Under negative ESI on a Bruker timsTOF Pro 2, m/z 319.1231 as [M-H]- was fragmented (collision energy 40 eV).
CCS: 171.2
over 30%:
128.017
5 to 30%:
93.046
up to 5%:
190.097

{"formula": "C15H20N4O2S", "groups": "amide; pyridine; thiazole", "smiles": "Cc1sc(=O)n(CCC(=O)NCCNc2ccccn2)c1C"}
